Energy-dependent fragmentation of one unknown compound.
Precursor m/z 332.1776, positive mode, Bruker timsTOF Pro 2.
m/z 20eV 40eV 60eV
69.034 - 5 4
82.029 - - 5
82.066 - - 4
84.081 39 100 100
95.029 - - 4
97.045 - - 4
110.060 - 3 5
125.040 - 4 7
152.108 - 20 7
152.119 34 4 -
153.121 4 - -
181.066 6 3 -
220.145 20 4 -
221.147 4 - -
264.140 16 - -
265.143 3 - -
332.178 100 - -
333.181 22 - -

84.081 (C5H10N+) becomes the base peak at high energy, while 332.178 (C18H23FN3O2+) holds that role at low energy.
ADDUCT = [M+H]+
FRAGMENTS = 264.140 C15H19FNO2+; 152.108 C9H14NO+; 84.081 C5H10N+
FORMULA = C18H22FN3O2
SMILES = O=C(CCCOc1ccccc1F)N1CCCC(n2cccn2)C1
